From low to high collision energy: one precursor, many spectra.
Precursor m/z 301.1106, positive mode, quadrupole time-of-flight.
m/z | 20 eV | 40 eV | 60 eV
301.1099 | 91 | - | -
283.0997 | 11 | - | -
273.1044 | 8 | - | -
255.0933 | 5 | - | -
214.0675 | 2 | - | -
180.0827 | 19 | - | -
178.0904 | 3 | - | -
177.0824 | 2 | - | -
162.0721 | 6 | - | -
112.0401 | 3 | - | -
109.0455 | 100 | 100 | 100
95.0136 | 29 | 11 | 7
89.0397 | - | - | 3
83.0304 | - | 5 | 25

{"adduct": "[M+H]+", "fragments": "283.0997 C15H12FN4O+; 109.0455 C7H6F+; 95.0136 C5H3O2+", "formula": "C15H13FN4O2", "smiles": "Cc1c(NC(=O)c2ccoc2)nnn1Cc1ccccc1F"}
